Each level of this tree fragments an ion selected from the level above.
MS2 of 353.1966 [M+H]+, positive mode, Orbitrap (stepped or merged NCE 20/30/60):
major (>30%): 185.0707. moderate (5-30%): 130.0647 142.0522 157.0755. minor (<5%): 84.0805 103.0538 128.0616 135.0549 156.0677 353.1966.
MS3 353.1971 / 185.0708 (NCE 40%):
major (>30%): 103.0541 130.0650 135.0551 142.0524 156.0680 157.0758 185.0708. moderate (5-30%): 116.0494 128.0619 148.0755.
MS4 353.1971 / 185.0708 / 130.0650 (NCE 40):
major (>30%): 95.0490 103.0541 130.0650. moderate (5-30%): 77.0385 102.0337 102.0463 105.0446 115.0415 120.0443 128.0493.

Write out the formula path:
C20H25N4O2+, minus C9H16N2O gives C11H9N2O+, minus C2HNO gives C9H8N+
formula	C20H24N4O2
smiles	n1cc(C)cn1-c1ccc(C(=O)N2CCC(NC(=O)C3CC3)CC2)cc1
name	N-{1-[4-(4-methyl-1H-pyrazol-1-yl)benzoyl]piperidin-4-yl}cyclopropanecarboxamide
